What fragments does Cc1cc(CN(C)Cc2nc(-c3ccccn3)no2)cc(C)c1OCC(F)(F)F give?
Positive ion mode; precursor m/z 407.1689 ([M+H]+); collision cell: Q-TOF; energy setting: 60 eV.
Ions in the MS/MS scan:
strong (>30%): 134.073 217.084
medium (5-30%): 91.055 106.078
weak (<5%): 105.070 119.086
